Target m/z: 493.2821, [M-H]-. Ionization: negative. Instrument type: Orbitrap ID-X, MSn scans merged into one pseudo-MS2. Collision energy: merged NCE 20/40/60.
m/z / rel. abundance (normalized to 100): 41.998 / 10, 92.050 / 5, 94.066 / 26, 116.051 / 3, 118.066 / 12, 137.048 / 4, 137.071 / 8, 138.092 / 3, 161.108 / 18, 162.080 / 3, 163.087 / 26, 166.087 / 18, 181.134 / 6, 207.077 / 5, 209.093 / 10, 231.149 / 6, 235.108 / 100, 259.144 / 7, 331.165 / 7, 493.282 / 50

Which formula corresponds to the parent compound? C28H38N4O4. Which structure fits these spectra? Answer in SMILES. CCOC(=O)c1c(C)[nH]c(C(=O)N2CCC(C(C)C(=O)N3CCN(c4ccccc4)CC3)CC2)c1C.
